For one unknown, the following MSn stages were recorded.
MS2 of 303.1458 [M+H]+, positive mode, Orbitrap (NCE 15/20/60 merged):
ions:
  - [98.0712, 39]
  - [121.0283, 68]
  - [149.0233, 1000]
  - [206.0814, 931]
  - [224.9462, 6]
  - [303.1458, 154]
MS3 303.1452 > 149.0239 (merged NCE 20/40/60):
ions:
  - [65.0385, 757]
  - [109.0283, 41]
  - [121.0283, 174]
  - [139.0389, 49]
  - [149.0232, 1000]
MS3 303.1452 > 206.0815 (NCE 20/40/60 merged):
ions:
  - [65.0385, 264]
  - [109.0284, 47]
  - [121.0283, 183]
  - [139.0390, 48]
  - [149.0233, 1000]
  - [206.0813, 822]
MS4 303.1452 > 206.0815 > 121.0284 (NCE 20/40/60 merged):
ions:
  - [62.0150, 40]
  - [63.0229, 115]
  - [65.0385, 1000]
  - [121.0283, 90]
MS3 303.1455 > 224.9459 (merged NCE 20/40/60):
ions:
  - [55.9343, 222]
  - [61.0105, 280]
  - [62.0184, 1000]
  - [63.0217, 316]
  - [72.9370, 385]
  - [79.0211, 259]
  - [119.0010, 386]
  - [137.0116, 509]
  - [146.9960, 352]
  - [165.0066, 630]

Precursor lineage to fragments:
C15H19N4O3+ -(C7H14N4)-> C8H5O3+
C15H19N4O3+ -(C4H7N3)-> C11H12NO3+ -(C4H7NO)-> C7H5O2+
Deduce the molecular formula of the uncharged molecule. C15H18N4O3
Identify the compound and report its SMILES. Cc1nc(C)n(C(C)CNC(=O)c2ccc3c(c2)OCO3)n1
